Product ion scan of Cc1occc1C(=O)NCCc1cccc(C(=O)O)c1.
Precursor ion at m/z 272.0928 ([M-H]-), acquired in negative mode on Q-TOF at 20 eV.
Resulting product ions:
mass | Int. [%] | assignment
----- | ----- | -----
81.0326 | 5 | C5H5O-
91.0546 | 12 | C7H7-
106.0303 | 4 | C6H4NO-
124.0400 | 78 | C6H6NO2-
228.1029 | 72 | C14H14NO2-
272.0920 | 100 | C15H14NO4-
CCS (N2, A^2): 181.7
